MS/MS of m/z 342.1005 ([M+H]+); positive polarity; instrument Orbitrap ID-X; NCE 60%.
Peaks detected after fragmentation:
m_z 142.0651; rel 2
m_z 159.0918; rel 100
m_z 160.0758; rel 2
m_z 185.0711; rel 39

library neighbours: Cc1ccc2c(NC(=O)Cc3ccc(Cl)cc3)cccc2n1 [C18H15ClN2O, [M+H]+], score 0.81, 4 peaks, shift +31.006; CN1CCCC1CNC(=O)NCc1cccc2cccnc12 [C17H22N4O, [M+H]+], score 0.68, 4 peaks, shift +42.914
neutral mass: 341.0931
formula: C18H16ClN3O2
precursor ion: C18H17ClN3O2+
class: Quinolines and derivatives
smiles: COc1ccc(Cl)cc1NC(=O)Nc1cc(C)nc2ccccc12
